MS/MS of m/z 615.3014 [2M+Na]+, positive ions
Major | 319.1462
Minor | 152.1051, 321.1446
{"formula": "C15H24N2O2S", "smiles": "CC(CNC(=O)NC1CCCCC1CO)c1ccsc1", "instrument": "Bruker timsTOF Pro 2", "collision_energy": "40 eV", "ccs": "246.0"}
